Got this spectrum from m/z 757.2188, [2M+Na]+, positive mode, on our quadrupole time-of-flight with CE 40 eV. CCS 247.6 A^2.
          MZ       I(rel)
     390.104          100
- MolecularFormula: C17H16F3N3O3
